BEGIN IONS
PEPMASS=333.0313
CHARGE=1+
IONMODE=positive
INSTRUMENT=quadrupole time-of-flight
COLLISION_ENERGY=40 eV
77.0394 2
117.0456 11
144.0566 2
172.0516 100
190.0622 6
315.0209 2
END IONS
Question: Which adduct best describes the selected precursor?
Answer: [M+H]+
Question: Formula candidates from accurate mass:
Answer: C15H10Cl2N4O (+2.6 ppm), C11H2F2N8O3 (+6.7 ppm), C16H13ClN2S2 (+9.5 ppm); 116 CHNOPSFCl formulas within 10 ppm
Question: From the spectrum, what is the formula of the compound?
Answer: C15H10Cl2N4O
Question: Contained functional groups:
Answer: amide; benzene ring; aryl chloride
Question: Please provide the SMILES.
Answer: c1cc(Cl)c(NC(=O)c2ncn(-c3ccccc3)n2)cc1Cl
